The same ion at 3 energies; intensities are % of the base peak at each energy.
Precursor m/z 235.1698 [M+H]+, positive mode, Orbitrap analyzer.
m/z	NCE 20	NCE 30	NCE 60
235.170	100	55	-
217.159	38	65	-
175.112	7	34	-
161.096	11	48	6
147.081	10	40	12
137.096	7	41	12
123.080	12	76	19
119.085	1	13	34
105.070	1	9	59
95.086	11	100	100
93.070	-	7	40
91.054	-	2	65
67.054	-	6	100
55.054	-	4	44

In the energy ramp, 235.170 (C15H23O2+) starts as the base peak and 67.054 (C5H7+) ends as it.
Q: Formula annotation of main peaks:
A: 217.159 C15H21O+; 175.112 C12H15O+; 161.096 C11H13O+; 147.081 C10H11O+; 137.096 C9H13O+; 123.080 C8H11O+; 119.085 C9H11+; 105.070 C8H9+
Q: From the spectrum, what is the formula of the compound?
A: C15H22O2
Q: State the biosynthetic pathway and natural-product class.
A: Terpenoids / Sesquiterpenoids / Eremophilane sesquiterpenoids
Q: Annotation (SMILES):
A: CC(C)=C1CC2(C)C(=CC1=O)CCC(O)C2C
Q: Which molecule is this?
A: Isopetasol
